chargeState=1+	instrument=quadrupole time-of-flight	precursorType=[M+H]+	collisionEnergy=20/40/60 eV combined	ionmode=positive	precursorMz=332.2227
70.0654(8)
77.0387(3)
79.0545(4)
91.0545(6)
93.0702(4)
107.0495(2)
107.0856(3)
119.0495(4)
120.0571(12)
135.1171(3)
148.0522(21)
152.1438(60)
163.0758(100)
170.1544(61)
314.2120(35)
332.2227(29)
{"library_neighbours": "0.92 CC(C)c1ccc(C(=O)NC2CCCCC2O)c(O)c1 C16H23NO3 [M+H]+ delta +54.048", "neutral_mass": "331.2147", "formula": "C20H29NO3", "smiles": "C(=O)(c1ccc(C(C)C)cc1O)N1CCCC1C1CCCCC1O"}
